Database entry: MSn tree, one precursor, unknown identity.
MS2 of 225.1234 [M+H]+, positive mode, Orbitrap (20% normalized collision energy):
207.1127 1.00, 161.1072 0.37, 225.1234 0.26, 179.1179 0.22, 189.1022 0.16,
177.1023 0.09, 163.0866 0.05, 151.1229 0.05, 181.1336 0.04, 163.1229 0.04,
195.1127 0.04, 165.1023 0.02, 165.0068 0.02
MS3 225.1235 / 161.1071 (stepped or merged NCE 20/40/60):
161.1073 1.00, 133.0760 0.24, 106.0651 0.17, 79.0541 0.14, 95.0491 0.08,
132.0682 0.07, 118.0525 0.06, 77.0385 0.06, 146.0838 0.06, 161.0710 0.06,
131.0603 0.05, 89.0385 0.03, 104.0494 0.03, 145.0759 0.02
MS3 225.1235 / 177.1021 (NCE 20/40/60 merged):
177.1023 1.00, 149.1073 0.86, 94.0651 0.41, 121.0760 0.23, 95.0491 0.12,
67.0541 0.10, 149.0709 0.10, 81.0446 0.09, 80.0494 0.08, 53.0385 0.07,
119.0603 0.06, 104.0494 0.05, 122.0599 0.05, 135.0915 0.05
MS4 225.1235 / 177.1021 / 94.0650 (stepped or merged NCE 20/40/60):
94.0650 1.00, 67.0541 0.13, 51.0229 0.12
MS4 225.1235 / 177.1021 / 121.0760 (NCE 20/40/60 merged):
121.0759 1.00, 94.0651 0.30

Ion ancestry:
C11H17N2O3+, minus CH4O3 gives C10H13N2+
C11H17N2O3+, minus CH4O2 gives C10H13N2O+, minus C3H4O gives C7H9N2+
Formula: C11H16N2O3
Smiles: CCn1cc(C(=O)O)c(C2CCOCC2)n1
Name: 1-ethyl-3-(oxan-4-yl)-1H-pyrazole-4-carboxylic acid
